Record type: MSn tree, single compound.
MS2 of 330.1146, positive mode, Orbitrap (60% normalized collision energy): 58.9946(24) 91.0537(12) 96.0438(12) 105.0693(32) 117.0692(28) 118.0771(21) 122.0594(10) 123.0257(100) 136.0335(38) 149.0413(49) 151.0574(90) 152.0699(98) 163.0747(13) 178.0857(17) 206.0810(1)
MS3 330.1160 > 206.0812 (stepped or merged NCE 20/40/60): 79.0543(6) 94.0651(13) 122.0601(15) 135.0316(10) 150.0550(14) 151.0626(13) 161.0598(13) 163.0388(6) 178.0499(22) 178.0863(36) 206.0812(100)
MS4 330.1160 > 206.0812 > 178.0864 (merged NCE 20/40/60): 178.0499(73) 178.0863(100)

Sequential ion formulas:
C18H20NO3S+ -(C7H8S)-> C11H12NO3+ -(CO)-> C10H12NO2+
Adduct	[M+H]+
Formula	C18H19NO3S
Smiles	Cc1ccc(SC(C)C(=O)Nc2ccc3c(c2)OCCO3)cc1
